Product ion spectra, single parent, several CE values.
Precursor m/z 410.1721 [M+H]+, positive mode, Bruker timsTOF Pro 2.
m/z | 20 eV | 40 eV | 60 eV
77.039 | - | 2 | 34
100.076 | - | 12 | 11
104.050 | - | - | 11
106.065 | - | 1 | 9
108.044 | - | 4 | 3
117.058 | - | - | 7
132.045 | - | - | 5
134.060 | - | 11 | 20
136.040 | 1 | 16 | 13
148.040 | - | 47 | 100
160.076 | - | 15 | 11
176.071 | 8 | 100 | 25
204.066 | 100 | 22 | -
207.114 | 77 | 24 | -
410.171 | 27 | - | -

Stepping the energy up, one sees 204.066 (C11H10NO3+) lose its lead to 148.040 (C8H6NO2+).
Question: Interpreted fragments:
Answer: 207.114 C11H15N2O2+; 204.066 C11H10NO3+; 176.071 C10H10NO2+; 160.076 C10H10NO+; 148.040 C8H6NO2+; 136.040 C7H6NO2+; 134.060 C8H8NO+; 104.050 C7H6N+
Question: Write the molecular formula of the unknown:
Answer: C22H23N3O5
Question: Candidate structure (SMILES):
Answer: CN(C)C(=O)C1CN(C(=O)CCCn2c(=O)oc3ccccc32)c2ccccc2O1
